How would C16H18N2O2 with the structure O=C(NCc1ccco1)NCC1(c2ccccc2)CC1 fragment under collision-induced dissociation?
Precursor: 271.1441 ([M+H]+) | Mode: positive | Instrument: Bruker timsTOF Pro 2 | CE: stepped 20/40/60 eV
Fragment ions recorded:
81.035 266 C5H5O+
85.041 76 C3H5N2O+
91.055 409 C7H7+
98.061 26 C5H8NO+
103.055 39 C8H7+
106.066 66
115.055 25 C9H7+
116.063 42 C9H8+
118.066 60 C8H8N+
119.074 81 C8H9N+
119.087 28 C9H11+
129.070 29 C10H9+
131.086 137 C10H11+
148.113 999 C10H14N+
203.119 56 C12H15N2O+
271.145 54 C16H19N2O2+
Ion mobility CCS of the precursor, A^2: 237.9
